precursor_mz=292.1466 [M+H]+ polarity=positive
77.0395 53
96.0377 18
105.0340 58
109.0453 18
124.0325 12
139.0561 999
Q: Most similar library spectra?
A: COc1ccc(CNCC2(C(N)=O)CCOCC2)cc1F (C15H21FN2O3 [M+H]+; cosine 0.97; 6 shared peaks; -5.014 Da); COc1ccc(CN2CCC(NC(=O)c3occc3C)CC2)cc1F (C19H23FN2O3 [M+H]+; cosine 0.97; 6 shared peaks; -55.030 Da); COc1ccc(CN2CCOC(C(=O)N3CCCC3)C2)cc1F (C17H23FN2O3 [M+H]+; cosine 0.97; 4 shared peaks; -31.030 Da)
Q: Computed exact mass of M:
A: 291.1383
Q: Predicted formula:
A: C15H18FN3O2
Q: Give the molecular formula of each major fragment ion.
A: 139.0561 C8H8FO+; 105.0340 C7H5O+
Q: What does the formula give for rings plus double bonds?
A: 8
Q: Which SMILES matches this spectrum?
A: COc1ccc(CN2CCC(c3nc(C)no3)C2)cc1F
Q: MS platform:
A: Bruker timsTOF Pro 2
Q: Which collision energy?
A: 40 eV
Q: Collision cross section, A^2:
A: 168.5
